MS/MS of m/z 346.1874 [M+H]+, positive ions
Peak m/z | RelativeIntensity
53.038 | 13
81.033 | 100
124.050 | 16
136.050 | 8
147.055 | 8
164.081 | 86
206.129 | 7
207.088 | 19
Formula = C17H23N5O3
Fragments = 207.088 C9H11N4O2+; 164.081 C8H10N3O+; 124.050 C5H6N3O+; 81.033 C5H5O+; 53.038 C4H5+
Smiles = CCCOc1nccnc1N1CCC(NC(=O)NCc2ccco2)C1
Name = 1-[(FURAN-2-YL)METHYL]-3-[1-(3-PROPOXYPYRAZIN-2-YL)PYRROLIDIN-3-YL]UREA
Instrument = Orbitrap ID-X
Collision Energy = 60% (normalized)
